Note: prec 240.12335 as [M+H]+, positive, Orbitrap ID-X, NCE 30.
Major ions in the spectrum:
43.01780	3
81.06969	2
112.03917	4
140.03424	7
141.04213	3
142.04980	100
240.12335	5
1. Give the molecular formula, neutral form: C12H17NO4
2. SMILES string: Cc1cc2c(c(=O)[nH]1)OC(C(O)CC(C)C)O2
3. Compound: Dihydroisoflavipucine
4. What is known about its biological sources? Aspergillus terreus
